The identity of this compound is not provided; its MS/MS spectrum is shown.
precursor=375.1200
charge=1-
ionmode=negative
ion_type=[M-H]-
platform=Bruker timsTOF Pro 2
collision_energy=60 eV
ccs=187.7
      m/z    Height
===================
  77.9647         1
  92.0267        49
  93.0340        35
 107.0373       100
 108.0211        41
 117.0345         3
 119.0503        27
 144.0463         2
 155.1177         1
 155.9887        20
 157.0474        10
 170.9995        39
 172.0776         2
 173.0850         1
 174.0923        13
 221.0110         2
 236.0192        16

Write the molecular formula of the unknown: C16H22F2N2O4S. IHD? 6. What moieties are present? amide, sulfonamide, benzene ring. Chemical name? 1-[4-(2,2-difluoroethoxy)benzenesulfonamido]-N-ethylcyclopentane-1-carboxamide. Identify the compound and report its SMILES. CCNC(=O)C1(NS(=O)(=O)c2ccc(OCC(F)F)cc2)CCCC1.
